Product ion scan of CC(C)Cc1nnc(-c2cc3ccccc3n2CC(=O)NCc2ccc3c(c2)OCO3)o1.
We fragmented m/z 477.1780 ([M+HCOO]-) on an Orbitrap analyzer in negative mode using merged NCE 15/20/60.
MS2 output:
44.9977 100
116.0498 8
141.0450 22
142.0654 20
155.0735 3
184.0631 4
240.1133 7
431.1722 54
